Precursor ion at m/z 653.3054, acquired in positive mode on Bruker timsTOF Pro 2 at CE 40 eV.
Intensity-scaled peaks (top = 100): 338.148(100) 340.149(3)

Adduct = [2M+Na]+
Neutral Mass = 315.1583
Formula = C17H21N3O3
Fragments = 338.148 C17H21N3NaO3+
Rdbe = 9
